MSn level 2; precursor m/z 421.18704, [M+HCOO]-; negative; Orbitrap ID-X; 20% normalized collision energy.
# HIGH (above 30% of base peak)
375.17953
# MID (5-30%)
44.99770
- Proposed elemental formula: C21H28O6
- NEUTRAL_LOSSES: CH2O2 (formic acid from the adduct) to 375.17953
- Unsaturation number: 8
- Superclass/class: Diarylheptanoids / Linear diarylheptanoids
- NPClassifier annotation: Shikimates and Phenylpropanoids; Diarylheptanoids; Linear diarylheptanoids
- Proposed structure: COc1cc(CCC(O)CC(O)CCc2ccc(O)c(OC)c2)ccc1O
- Structure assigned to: 1,7-bis(4-hydroxy-3-methoxyphenyl)heptane-3,5-diol
- Which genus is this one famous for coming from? Zingiber
